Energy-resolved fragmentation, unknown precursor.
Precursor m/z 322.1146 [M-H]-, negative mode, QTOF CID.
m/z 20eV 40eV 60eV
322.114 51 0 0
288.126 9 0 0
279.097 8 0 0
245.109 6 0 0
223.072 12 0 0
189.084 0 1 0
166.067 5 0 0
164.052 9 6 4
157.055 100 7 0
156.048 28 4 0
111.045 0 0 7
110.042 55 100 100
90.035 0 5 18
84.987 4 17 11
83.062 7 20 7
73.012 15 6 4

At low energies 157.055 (C5H9N4S-) dominates the spectrum; 110.042 (C6H5FN-) does so at high energies.
- So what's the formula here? C14H18FN5OS
- Predicted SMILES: CCCn1nnnc1CSC(C)C(=O)Nc1cccc(F)c1
